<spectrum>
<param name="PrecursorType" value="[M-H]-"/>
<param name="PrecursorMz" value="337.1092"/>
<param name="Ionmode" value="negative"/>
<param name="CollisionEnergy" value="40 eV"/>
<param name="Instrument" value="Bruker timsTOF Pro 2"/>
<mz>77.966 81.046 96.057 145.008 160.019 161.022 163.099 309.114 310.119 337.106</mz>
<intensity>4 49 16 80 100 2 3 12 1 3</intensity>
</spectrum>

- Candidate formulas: C13H18N6O3S (+1.1 ppm), C10H16F2N6O5 (+4.3 ppm), C13H21ClF2N4S (+6.3 ppm), C10H22N6O3S2 (-8.9 ppm); 74 CHNOPSFCl formulas within 10 ppm
- Determine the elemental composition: C13H18N6O3S
- Which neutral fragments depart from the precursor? CO (carbon monoxide) to 309.114
- Which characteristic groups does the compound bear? lactam, sulfonamide, pyrazole
- Write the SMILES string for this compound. Cn1nccc1N1CCCC(NS(=O)(=O)c2ccnn2C)C1=O
